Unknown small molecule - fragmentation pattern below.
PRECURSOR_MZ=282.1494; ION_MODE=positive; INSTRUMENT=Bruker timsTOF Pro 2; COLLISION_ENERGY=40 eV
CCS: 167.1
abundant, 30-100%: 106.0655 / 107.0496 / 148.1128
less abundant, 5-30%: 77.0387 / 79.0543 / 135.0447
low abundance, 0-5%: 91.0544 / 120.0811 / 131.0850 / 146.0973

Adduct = [M+H]+
Formula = C18H19NO2
Smiles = O=C(Cc1ccccc1O)Nc1cccc2c1CCCC2
